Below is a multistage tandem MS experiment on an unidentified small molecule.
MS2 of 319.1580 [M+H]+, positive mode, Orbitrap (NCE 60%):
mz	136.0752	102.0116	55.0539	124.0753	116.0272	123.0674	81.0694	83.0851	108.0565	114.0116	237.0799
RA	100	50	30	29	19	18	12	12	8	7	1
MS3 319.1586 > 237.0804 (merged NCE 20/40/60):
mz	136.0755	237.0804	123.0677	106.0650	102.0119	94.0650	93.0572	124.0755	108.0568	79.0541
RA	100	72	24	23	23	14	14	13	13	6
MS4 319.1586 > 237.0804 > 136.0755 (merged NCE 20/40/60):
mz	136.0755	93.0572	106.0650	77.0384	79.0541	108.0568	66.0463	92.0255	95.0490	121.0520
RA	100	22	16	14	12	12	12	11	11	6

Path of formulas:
C16H23N4OS+ -(C6H10)-> C10H13N4OS+ -(C2H3N3S)-> C8H10NO+
Formula	C16H22N4OS
Smiles	COc1cccc(NCc2n[nH]c(=S)n2C2CCCCC2)c1
